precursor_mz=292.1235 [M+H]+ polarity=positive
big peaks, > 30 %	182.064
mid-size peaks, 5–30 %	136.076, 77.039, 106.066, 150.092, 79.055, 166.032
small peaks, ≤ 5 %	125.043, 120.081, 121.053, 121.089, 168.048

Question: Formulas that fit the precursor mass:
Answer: C10H15F6N3 (-2.7 ppm), C13H17N5OS (+2.9 ppm), C12H21NO5S (+7.5 ppm); 26 CHNOPSFCl formulas within 10 ppm
Question: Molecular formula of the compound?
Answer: C13H17N5OS
Question: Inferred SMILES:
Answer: COc1c(C)cnc(CSc2nnnn2C2CC2)c1C
Question: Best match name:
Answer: 2-{[(1-cyclopropyl-1H-1,2,3,4-tetrazol-5-yl)sulfanyl]methyl}-4-methoxy-3,5-dimethylpyridine
Question: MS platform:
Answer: Bruker timsTOF Pro 2
Question: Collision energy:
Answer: stepped 20/40/60 eV
Question: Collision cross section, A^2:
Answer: 167.4
